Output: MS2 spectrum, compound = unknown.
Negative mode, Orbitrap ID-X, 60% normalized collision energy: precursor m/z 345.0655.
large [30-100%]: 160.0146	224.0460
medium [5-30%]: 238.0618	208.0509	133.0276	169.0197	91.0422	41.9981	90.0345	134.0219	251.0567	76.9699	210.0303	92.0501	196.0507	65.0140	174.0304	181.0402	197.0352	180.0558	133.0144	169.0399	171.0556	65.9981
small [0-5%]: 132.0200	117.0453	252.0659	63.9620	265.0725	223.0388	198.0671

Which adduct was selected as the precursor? [M-H]-. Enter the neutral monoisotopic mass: 346.0736. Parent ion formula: C15H13N4O4S-. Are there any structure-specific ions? 41.9981 = cyanate. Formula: C15H14N4O4S. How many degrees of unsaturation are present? 11. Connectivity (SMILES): Cc1noc2ncc(NC(=O)c3cccc(NS(C)(=O)=O)c3)cc12.
